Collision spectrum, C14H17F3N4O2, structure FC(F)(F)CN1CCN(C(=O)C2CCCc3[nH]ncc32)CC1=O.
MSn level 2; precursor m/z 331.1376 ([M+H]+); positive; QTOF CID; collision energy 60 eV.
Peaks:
above 30% of base peak	94.065 [C6H8N+]; 121.076 [C7H9N2+]
5-30%	77.039; 80.050 [C5H6N+]; 81.045 [C4H5N2+]; 81.057; 93.045 [C5H5N2+]; 104.050 [C7H6N+]; 106.051 [C6H6N2+]
below 5%	67.054 [C5H7+]; 93.058; 126.053 [C4H7F3N+]
